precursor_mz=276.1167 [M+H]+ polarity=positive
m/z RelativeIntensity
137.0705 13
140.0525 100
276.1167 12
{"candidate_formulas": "C6H19ClFN7S (-0.4 ppm), C14H17N3OS (+0.7 ppm), C12H19FNO3P (+2.8 ppm), C9H12F3N7 (-4.4 ppm); 10 CHNOPSFCl formulas within 5 ppm", "formula": "C14H17N3OS", "precursor_ion": "C14H18N3OS+", "fragments": "140.0525 C7H10NS+, 137.0705 C7H9N2O+", "rdbe": "8", "smiles": "Cc1cccc(C(=O)NC(C)(C)c2nc(C)cs2)n1", "instrument": "Orbitrap ID-X", "collision_energy": "NCE 15"}
